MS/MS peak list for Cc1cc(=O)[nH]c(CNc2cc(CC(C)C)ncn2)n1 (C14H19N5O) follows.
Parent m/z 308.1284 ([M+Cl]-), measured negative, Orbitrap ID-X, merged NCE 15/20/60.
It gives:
41.9984 (15), 109.0410 (24), 189.1152 (3), 272.1518 (100)
